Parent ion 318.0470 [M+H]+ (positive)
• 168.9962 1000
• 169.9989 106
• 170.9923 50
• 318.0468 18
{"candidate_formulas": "C12H15NO5S2 (+1.8 ppm), C11H12ClN3O6 (-5.5 ppm), C16H10F2NO2P (-6.3 ppm); 73 CHNOPSFCl formulas within 10 ppm", "formula": "C12H15NO5S2", "name": "methyl 5-[(1,1-dioxo-1lambda6-thiolan-3-yl)(methyl)carbamoyl]thiophene-2-carboxylate", "smiles": "COC(=O)c1ccc(C(=O)N(C)C2CCS(=O)(=O)C2)s1", "instrument": "Bruker timsTOF Pro 2", "collision_energy": "20 eV", "ccs": "170.0"}
